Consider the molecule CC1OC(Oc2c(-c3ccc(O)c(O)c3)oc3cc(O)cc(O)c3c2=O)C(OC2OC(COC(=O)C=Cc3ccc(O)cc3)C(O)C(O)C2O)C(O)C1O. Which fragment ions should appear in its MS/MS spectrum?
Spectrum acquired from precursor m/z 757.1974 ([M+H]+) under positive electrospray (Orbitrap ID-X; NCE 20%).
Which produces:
Big peaks: 147.0436 [C9H7O2+]. Mid-size peaks: 165.0544 [C9H9O3+] 257.0807 [C15H13O4+] 291.0865 [C15H15O6+] 303.0501 [C15H11O7+] 309.0970 [C15H17O7+]. Small peaks: 275.0916 [C15H15O5+] 293.1024 [C15H17O6+].
